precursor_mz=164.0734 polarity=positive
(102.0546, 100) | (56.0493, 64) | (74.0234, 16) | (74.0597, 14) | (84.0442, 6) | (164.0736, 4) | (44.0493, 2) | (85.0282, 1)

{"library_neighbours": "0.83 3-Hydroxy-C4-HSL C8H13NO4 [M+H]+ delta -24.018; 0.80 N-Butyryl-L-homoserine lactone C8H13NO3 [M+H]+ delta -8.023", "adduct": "[M]+", "formula": "C6H14NO2S+", "fragments": "102.0546 C4H8NO2+; 84.0442 C4H6NO+; 74.0597 C3H8NO+; 74.0234 C2H4NO2+; 56.0493 C3H6N+", "class": "Carboxylic acids and derivatives / Amino acids, peptides, and analogues", "np_class": "Amino acids and Peptides; Small peptides; Aminoacids", "smiles": "[S+](C)(C)CCC(N)C(=O)O", "name": "S-Methyl-L-methionine", "instrument": "Orbitrap ID-X, MSn scans merged into one pseudo-MS2", "collision_energy": "stepped or merged NCE 15/20/40/60"}
